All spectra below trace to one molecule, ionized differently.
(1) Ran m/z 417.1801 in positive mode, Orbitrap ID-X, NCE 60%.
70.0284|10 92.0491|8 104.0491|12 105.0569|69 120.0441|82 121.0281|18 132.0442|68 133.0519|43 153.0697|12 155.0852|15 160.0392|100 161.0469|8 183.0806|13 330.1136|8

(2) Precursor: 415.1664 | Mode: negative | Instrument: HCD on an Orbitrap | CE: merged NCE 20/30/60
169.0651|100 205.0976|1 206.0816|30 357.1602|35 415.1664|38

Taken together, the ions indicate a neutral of 416.1728 from 417.1801 as [M+H]+; 416.1737 from 415.1664 as [M-H]-.
Elemental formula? C25H24N2O4. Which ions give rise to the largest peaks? from the [M-H]- precursor, 357.1602 C23H21N2O2-; 169.0651 C12H9O-. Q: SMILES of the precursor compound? O=C(COc1ccc(-c2ccccc2)cc1)Nc1ccc(C(=O)N2CCOCC2)cc1. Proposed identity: 2-(biphenyl-4-yloxy)-N-[4-(morpholin-4-ylcarbonyl)phenyl]acetamide.
